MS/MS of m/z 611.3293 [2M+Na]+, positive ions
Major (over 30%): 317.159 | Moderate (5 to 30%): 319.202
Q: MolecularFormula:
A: C14H22N4O3
Q: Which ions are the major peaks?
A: 317.159 C14H22N4NaO3+
Q: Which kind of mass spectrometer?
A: Bruker timsTOF Pro 2
Q: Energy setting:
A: 20 eV
Q: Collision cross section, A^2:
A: 254.2
